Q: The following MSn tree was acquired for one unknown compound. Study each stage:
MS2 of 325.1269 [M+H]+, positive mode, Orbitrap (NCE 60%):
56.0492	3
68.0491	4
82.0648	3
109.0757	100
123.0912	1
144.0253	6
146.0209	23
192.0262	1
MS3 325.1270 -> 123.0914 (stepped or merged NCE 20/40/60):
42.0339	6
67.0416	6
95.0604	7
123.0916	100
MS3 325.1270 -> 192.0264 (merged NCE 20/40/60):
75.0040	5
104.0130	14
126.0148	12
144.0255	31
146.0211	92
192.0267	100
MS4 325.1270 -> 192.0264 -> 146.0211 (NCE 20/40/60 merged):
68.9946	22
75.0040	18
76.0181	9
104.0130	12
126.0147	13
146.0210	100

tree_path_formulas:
C15H16F3N4O+ -(C8H5F3N2O)-> C7H11N2+
C15H16F3N4O+ -(C5H12FN3)-> C10H4F2NO+
Q: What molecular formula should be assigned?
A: C15H15F3N4O
Q: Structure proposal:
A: Cn1ncc2c1CCCN(C(=O)c1ncccc1C(F)(F)F)C2
